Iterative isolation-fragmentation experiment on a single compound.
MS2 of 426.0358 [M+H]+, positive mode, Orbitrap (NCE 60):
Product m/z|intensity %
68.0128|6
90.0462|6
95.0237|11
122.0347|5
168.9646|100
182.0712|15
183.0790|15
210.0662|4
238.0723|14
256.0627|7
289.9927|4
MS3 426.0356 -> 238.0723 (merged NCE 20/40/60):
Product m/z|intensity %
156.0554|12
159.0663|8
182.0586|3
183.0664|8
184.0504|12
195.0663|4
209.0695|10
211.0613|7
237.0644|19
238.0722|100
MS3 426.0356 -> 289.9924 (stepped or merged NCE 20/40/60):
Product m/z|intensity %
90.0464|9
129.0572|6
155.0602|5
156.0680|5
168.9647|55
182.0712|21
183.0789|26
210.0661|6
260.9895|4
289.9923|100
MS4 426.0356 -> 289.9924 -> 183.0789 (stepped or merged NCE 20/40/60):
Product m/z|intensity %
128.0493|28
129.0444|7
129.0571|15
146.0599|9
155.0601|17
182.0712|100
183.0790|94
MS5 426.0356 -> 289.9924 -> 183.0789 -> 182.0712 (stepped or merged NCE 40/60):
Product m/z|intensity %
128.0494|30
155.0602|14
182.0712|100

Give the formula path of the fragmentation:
C19H14BrFN5O+ -(C7H6BrF)-> C12H8N5O+
{"formula": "C19H13BrFN5O", "smiles": "c1cccc(F)c1-c1noc(-c2cncnc2NCc2ccccc2Br)n1"}
